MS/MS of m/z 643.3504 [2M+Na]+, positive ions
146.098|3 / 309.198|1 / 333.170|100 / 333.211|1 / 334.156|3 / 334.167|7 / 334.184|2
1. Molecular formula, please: C18H22N4O
2. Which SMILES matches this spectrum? CCc1ccccc1C(=O)NCc1nnc(C2CC2)n1C1CC1
3. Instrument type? Bruker timsTOF Pro 2
4. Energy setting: 20 eV
5. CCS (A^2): 257.8
